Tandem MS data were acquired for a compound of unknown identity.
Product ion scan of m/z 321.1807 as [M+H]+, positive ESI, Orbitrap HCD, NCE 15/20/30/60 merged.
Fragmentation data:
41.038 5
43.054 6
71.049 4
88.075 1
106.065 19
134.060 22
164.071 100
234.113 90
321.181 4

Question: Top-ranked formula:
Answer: C17H24N2O4
Question: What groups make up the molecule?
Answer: amide; tertiary amine; benzene ring; morpholine
Question: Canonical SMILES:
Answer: CC(C)C(=O)NCC(c1ccc2c(c1)OCO2)N1CCOCC1
